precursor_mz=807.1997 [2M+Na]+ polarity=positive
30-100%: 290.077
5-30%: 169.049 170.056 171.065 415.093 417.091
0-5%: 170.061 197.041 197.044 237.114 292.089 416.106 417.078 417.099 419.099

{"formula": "C21H17ClN4O2", "smiles": "c1ccc2nnc(CNC(=O)c3ccccc3OCc3ccc(Cl)cc3)n2c1", "instrument": "Bruker timsTOF Pro 2", "collision_energy": "60 eV", "ccs": "272.7"}
